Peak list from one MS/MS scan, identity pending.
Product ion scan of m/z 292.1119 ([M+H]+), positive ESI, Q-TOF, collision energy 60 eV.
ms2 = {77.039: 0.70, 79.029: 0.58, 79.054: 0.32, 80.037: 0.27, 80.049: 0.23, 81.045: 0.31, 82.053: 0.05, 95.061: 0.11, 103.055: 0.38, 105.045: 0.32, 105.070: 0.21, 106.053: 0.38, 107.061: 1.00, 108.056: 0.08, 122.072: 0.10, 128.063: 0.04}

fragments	107.061 C6H7N2+, 106.053 C6H6N2+, 103.055 C8H7+, 79.029 C4H3N2+, 77.039 C6H5+
formula	C14H17N3O2S
rdbe	8
smiles	CCc1ccccc1S(=O)(=O)NC(C)c1cnccn1
name	2-ethyl-N-[(1R)-1-(pyrazin-2-yl)ethyl]benzene-1-sulfonamide
